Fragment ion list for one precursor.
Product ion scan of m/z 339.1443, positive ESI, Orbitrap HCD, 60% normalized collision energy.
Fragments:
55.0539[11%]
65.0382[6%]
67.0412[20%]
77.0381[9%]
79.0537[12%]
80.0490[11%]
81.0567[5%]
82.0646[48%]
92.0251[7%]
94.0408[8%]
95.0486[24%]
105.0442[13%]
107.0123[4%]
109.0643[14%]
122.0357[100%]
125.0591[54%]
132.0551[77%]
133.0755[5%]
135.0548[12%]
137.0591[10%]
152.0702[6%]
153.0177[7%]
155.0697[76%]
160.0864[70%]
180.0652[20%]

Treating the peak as [M+H]+ leaves a neutral of 339.1443 - 1.0073 = 338.1370 Da.
Note: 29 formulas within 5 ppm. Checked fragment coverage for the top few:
C12H19N8O2P +0.5 ppm, 84%
C10H22N6O5S -0.6 ppm, 67%
C11H15FN10O2 +2.0 ppm, 84%
C18H18N4O3 -2.6 ppm, 99%
C9H20FN8O3P -2.9 ppm, 75%
Looks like C18H18N4O3 is the answer: fragments fit, -2.6 ppm, RDBE 12.
Diagnostic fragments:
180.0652 C9H10NO3+, loss of C9H9N3
160.0864 C9H10N3+, loss of C9H9NO3
137.0591 C8H9O2+, loss of C10H10N4O
132.0551 C7H6N3+, loss of C11H13NO3
125.0591 C7H9O2+, loss of C11H10N4O
109.0643 C7H9O+, loss of C11H10N4O2
95.0486 C6H7O+, loss of C12H12N4O2
79.0537 C6H7+, loss of C12H12N4O3
77.0381 C6H5+, loss of C12H14N4O3; phenyl
Suggested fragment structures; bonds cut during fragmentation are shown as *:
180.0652 *C(=O)Nc1cc(OC)cc(OC)c1
160.0864 *c1ccc2nc(C3CC3)cn2n1
137.0591 *c1cc(OC)cc(OC)c1
Everything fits 2-cyclopropyl-N-(3,5-dimethoxyphenyl)imidazo[1,2-b]pyridazine-6-carboxamide, C18H18N4O3, SMILES COc1cc(NC(=O)c2ccc3nc(C4CC4)cn3n2)cc(OC)c1.
